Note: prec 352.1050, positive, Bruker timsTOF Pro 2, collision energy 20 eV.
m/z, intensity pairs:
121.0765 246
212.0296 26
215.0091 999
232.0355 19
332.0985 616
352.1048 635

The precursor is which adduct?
[M+H]+
Molecular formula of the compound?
C15H15F2N5OS
Report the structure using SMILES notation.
Cn1nc(C(F)F)c2cc(C(=O)NC3CCc4[nH]ncc4C3)sc21
